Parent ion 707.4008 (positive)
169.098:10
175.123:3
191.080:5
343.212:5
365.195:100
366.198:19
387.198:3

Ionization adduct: [2M+Na]+. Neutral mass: 342.2056. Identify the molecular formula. C19H26N4O2. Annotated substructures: amide, nitrile, urea, benzene ring, pyrrolidine. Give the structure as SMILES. c1cc(CN(C(=O)NCCC(=O)N2CCCC2)C(C)C)ccc1C#N. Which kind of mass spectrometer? Bruker timsTOF Pro 2. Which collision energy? 40 eV. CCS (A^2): 260.8.
